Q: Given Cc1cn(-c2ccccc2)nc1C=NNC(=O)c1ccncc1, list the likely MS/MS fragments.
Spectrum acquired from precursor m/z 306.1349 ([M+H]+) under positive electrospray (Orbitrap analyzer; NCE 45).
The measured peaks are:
80.0491 100
104.0491 31
106.0283 13
120.0552 19
121.0392 49
123.0548 43
159.0914 16
184.0863 13
